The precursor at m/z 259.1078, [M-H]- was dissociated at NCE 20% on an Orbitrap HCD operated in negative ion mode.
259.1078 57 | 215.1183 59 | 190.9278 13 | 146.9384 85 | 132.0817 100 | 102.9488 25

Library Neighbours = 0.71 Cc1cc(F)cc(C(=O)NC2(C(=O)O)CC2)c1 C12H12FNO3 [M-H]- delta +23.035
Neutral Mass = 260.1161
Formula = C14H16N2O3
Fragments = 215.1183 C13H15N2O-; 132.0817 C9H10N-
Neutral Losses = CO2 (carbon dioxide) to 215.1183
Smiles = O=C(O)C1CCC(=O)N(C2CC2)C1c1ccncc1
